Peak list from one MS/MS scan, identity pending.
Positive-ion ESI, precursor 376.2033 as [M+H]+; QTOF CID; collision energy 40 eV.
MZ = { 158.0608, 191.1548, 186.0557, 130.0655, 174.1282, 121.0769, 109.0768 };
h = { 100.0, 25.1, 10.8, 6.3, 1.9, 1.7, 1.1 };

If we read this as [M+H]+, the neutral should be 376.2033 - 1.0073 = 375.1960 Da.
formula_candidates=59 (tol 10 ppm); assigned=C23H25N3O2; error=+3.6 ppm; rdbe=13
Fragment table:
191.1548 C12H19N2+, loss of C11H7NO2
186.0557 C11H8NO2+, loss of C12H18N2
158.0608 C10H8NO+, loss of C13H18N2O
130.0655 C9H8N+, loss of C14H18N2O2
Matched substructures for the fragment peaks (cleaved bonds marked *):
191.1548 *Nc1cccc(N2CCCCCC2)c1
186.0557 *C(=O)Cc1cc2ccccc2[nH]c1=O
158.0608 *Cc1cc2ccccc2[nH]c1=O
We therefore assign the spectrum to O=C(Cc1cc2ccccc2[nH]c1=O)Nc1cccc(N2CCCCCC2)c1, a compound of formula C23H25N3O2.
